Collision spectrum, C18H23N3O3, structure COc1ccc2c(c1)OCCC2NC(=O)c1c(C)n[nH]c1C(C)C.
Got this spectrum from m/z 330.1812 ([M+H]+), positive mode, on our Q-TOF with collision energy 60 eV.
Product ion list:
data:
  77.0388: 7  # C6H5+
  79.0539: 9  # C6H7+
  83.0604: 100  # C4H7N2+
  91.0544: 5  # C7H7+
  103.0546: 15  # C8H7+
  105.0700: 17  # C8H9+
  109.0400: 97  # C5H5N2O+
  125.1074: 8  # C7H13N2+
  126.0666: 13  # C5H8N3O+
  135.0566: 6  # C7H7N2O+
  135.0807: 11  # C9H11O+
  151.0870: 9  # C8H11N2O+
Collision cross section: 186.3
